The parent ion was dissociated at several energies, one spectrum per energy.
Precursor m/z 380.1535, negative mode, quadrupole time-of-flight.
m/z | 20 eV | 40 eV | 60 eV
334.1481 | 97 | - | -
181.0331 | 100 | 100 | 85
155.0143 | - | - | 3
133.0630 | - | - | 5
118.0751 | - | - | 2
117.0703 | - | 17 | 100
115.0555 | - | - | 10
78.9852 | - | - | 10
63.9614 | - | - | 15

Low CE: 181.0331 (C9H9O2S-) most intense. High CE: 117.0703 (C9H9-) most intense.
ADDUCT: [M+HCOO]-
FRAGMENTS: 334.1481 C18H24NO3S-, 181.0331 C9H9O2S-, 117.0703 C9H9-, 63.9614 O2S-
FORMULA: C18H25NO3S
SMILES: CC1CCC(NC(=O)C2CCS(=O)(=O)c3ccccc32)CC1C
NAME: N-(3,4-dimethylcyclohexyl)-1,1-dioxo-3,4-dihydro-2H-1lambda6-benzothiopyran-4-carboxamide
